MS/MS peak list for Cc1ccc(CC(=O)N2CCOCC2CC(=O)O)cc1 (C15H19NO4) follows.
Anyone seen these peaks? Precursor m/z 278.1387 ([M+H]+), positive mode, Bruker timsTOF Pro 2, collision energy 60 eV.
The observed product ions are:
105.0708 <1000>
86.0607 <332>
77.0387 <184>
103.0544 <122>
79.0541 <69>
103.0632 <24>
104.0627 <22>
